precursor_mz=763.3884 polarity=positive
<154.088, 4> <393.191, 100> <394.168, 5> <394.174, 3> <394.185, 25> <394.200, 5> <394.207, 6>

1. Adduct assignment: [2M+Na]+
2. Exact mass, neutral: 370.2005
3. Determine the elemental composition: C20H26N4O3
4. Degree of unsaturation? 10
5. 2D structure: COCCc1cc(NC(=O)C2CCCN2C(=O)Cc2ccccc2)n(C)n1
6. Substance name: N-[3-(2-methoxyethyl)-1-methyl-1H-pyrazol-5-yl]-1-(2-phenylacetyl)pyrrolidine-2-carboxamide
7. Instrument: Bruker timsTOF Pro 2
8. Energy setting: 60 eV
9. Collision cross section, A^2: 265.4
